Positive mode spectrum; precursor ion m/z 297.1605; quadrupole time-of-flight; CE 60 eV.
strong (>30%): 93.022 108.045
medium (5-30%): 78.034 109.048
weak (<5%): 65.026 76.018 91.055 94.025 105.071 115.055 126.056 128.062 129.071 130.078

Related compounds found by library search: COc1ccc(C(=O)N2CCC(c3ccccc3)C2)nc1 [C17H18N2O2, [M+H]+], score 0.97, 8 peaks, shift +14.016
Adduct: [M+H]+
Mass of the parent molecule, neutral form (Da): 296.1525
Molecular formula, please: C18H20N2O2
Main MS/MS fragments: 108.045 C6H6NO+; 93.022 C5H3NO+; 78.034 C5H4N+; 76.018 C5H2N+
Structure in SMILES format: COc1ccc(C(=O)N2CCC(c3ccccc3C)C2)nc1
